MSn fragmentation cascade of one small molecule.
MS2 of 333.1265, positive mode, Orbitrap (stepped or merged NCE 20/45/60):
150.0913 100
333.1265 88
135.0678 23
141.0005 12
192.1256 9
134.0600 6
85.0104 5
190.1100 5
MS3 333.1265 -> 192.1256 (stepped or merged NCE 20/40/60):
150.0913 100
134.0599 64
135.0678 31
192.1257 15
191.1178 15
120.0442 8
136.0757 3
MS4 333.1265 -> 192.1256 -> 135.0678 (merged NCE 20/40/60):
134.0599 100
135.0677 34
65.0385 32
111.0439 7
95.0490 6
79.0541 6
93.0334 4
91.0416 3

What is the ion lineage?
C17H21N2O3S+ -(C6H5O2S)-> C11H16N2O+ -(C3H7N)-> C8H9NO+
1. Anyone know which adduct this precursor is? [M+H]+
2. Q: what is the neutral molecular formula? C17H20N2O3S
3. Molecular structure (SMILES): COc1ccccc1N1CCN(Cc2ccsc2C(=O)O)CC1
